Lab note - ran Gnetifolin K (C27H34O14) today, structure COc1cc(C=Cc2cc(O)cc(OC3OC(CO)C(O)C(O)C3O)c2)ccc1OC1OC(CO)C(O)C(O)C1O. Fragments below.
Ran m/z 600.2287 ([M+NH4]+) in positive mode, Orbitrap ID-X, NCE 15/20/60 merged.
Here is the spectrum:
Mass  RA
69.0335  4
85.0283  11
97.0288  3
107.0494  10
121.0652  3
123.0446  4
135.0446  19
137.0603  3
145.0491  8
149.0604  6
163.0598  4
181.0657  8
199.0765  21
227.0717  10
259.0966  100
421.1495  41
